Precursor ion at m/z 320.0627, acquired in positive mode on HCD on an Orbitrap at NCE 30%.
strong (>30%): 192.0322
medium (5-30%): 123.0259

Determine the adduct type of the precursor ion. [M+H]+. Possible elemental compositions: C15H14ClN3OS (+2.5 ppm), C14H19Cl2NOS (-3.2 ppm), C11H4F3N9 (+3.9 ppm); 38 CHNOPSFCl formulas within 5 ppm. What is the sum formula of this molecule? C15H14ClN3OS. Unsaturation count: 10. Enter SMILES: OC(CCNc1ncnc2ccc(Cl)cc12)c1ccsc1.
